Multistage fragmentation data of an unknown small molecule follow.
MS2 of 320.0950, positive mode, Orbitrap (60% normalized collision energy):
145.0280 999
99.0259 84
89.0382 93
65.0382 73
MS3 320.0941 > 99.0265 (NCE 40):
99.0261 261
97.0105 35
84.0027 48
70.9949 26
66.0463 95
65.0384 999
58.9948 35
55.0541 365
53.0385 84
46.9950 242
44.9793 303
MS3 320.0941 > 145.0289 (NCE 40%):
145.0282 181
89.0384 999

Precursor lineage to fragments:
C16H18NO4S+ -(C11H11NO4)-> C5H7S+
C16H18NO4S+ -(C7H13NO2S)-> C9H5O2+
Adduct: [M+H]+
Formula: C16H17NO4S
Smiles: O(C)C(=O)CSC1CCN(C(=O)c2cc3ccccc3o2)C1
